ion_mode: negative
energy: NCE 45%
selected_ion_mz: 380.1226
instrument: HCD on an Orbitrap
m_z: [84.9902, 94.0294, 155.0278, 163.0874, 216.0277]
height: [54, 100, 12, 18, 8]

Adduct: [M-H]-
Formula: C18H18F3N3O3
Fragments: 216.0277 C9H5F3NO2-, 163.0874 C9H11N2O-, 84.9902 CF3O-
Smiles: O=C(NCc1ccc(OC(F)(F)F)cc1)c1cncc(N2CCOCC2)c1
